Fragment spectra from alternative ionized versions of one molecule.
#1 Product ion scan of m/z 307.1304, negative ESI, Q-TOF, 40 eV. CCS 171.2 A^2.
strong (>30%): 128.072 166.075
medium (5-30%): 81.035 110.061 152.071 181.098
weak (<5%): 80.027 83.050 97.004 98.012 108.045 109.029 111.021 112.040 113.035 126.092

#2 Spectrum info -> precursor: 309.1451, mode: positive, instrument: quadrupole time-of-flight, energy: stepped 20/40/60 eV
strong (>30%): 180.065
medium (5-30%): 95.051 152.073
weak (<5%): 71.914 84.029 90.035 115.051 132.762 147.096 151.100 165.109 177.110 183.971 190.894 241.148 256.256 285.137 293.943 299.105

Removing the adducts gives 308.1377 from 307.1304 as [M-H]-; 308.1378 from 309.1451 as [M+H]+.
Formula: C15H20N2O5
Fragments: from the [M+H]+ precursor, 152.073 C8H10NO2+, 95.051 C6H7O+
Smiles: Cc1ccc(C(=O)N(C)CC(=O)N2CCCC(C(=O)O)C2)o1
Name: 1-{2-[N-methyl-1-(5-methylfuran-2-yl)formamido]acetyl}piperidine-3-carboxylic acid
